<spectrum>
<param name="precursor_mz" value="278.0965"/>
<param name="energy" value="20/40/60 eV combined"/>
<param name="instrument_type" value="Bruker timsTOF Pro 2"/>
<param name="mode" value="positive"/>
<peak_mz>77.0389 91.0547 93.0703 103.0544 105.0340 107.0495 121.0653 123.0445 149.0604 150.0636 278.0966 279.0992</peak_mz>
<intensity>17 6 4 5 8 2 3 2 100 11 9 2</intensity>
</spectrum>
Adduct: [M+H]+
Formula: C13H15N3O2S
Smiles: CCc1nsc(NCc2cccc3c2OCCO3)n1
